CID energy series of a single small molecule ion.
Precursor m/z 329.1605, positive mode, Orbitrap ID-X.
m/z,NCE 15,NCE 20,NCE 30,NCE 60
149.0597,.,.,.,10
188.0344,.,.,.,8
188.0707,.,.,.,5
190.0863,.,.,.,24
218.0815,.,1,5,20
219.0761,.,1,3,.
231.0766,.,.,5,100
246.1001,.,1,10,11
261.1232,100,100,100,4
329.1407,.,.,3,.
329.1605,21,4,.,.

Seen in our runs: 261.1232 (C14H17N2O3+) tops the low-energy scan, 231.0766 (C12H11N2O3+) tops the high-energy scan.
Adduct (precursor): [M+H]+
Elemental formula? C17H20N4O3
Structure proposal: COc1ccc(OC)c2c1cc(C(=O)NCCn1ccnc1)n2C
